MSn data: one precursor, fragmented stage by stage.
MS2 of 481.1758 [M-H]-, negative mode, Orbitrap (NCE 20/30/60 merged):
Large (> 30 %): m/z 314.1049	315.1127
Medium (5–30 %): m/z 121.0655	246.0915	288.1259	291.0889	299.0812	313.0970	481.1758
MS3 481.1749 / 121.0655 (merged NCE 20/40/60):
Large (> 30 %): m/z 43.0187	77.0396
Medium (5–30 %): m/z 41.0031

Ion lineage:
C29H25N2O5-, minus C21H16N2O4 gives C8H9O-
- Write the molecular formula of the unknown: C29H26N2O5
- Structure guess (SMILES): Cc1noc(-c2ccc(-c3ccc(C4(C(=O)O)CC4)cc3)cc2)c1NC(=O)OC(C)c1ccccc1
